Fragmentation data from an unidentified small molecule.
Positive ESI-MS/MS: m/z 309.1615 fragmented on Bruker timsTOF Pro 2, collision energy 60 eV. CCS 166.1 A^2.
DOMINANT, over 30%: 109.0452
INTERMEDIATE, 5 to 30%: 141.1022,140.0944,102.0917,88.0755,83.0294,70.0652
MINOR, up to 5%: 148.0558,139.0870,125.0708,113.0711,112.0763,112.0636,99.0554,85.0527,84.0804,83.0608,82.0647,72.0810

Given [M+H]+, one obtains M = 309.1615 - 1.0073 = 308.1542 Da.
Formula: C16H21FN2O3, +2.0 ppm, RDBE 7 (one of 27 candidates at 10 ppm).
Breaking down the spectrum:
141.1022 C7H13N2O+, loss of C9H9FO2
140.0944 C7H12N2O+, loss of C9H10FO2
109.0452 C7H6F+, loss of C9H16N2O3; fluorobenzyl
102.0917 C5H12NO+, loss of C11H10FNO2
88.0755 C4H10NO+, loss of C12H12FNO2
70.0652 C4H8N+, loss of C12H14FNO3
Substructures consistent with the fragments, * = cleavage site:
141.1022 *CCN1CCCN(*)CC1=O
140.0944 *CCN1CCCN(*)CC1=O
109.0452 *Cc1ccc(F)cc1
102.0917 *CCN(*)CCOC
Best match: COCCN1CCCN(C(=O)Cc2ccc(F)cc2)CC1=O [C16H21FN2O3]
